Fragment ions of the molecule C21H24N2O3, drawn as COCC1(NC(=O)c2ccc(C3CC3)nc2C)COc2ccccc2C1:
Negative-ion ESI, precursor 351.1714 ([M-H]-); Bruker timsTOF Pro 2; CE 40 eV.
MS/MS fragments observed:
> 30 %: 213.1029 [C13H13N2O-]. 5–30 %: 131.0476	133.0657 [C9H9O-]	158.0979 [C11H12N-]	160.0765 [C10H10NO-]	186.0537 [C11H8NO2-]	198.0793 [C12H10N2O-]	319.1487.
Collision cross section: 191.7
